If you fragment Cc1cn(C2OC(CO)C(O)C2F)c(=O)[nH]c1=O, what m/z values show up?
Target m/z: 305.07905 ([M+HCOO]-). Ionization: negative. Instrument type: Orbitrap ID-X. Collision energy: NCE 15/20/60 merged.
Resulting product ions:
ProductMz,rel_int
41.99811,0.262
44.99779,0.734
125.03530,0.077
191.04561,0.076
196.06090,0.073
239.06654,0.225
259.07248,1.000
305.07808,0.065
